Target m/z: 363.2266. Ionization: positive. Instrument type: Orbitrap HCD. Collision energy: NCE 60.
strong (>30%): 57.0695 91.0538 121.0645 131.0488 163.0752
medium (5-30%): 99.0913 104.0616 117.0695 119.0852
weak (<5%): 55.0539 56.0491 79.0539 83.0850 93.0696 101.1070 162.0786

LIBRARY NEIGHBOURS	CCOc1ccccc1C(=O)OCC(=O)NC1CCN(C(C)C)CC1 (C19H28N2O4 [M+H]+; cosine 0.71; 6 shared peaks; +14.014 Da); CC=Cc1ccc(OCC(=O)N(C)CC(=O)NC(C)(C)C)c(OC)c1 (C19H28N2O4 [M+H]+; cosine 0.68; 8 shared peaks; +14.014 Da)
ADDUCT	[M+H]+
CANDIDATE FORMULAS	C13H27FN8O3 (+0.9 ppm), C11H29F3N8S (+1.4 ppm), C18H32F2N2OS (-2.8 ppm), C20H30N2O4 (-3.4 ppm), C20H36ClFS (-4.7 ppm); 15 CHNOPSFCl formulas within 5 ppm
FORMULA	C20H30N2O4
SMILES	COC(=O)Cc1ccc(CN2CCN(C(=O)OC(C)(C)C)C(C)C2)cc1
